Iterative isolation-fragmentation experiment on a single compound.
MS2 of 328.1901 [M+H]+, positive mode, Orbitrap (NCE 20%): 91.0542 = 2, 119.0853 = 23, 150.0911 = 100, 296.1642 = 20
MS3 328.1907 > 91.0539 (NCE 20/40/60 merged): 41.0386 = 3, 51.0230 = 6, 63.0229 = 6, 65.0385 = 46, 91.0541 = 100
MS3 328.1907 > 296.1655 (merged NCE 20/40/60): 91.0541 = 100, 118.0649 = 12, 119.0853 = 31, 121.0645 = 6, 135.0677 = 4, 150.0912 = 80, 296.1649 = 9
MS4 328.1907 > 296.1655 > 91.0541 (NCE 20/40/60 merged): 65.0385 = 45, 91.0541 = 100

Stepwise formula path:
C20H26NO3+ -(C13H19NO3)-> C7H7+
C20H26NO3+ -(CH4O)-> C19H22NO2+ -(C12H15NO2)-> C7H7+
FORMULA: C20H25NO3
SMILES: CCC(C(=O)NCC(OC)c1ccccc1OC)c1ccccc1
